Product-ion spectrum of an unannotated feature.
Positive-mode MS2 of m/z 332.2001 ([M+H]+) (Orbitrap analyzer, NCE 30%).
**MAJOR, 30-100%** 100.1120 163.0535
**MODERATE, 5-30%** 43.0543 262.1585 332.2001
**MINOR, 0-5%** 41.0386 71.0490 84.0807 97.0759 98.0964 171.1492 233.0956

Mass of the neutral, [M+H]+ basis: 332.2001 - 1.0073 = 331.1928 Da
11 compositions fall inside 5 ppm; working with C15H29N3O3S (-0.4 ppm; RDBE 3).
With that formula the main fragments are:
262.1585 C11H24N3O2S+, loss of C4H6O
163.0535 C5H11N2O2S+, loss of C10H19NO
100.1120 C6H14N+, loss of C9H16N2O3S
71.0490 C4H7O+, loss of C11H23N3O2S
43.0543 C3H7+, loss of C12H23N3O3S
41.0386 C3H5+, loss of C12H25N3O3S
Each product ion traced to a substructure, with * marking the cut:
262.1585 *N1CCCN(S(=O)(=O)N2CCCCC2C)CC1
163.0535 *N1CCCN(S(*)(=O)=O)CC1
100.1120 *N1CCCCC1C
71.0490 *C(=O)C(C)C
Annotation: CC(C)C(=O)N1CCCN(S(=O)(=O)N2CCCCC2C)CC1, C15H29N3O3S
